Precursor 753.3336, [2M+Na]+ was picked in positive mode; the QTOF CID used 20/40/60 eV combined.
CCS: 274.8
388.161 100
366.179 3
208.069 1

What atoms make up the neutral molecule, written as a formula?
C19H22F3N3O
What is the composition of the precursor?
C38H44F6N6NaO2+
Total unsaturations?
9
Top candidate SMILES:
CN(C(=O)Cn1ccc(C(F)(F)F)n1)C1CCC(c2ccccc2)CC1
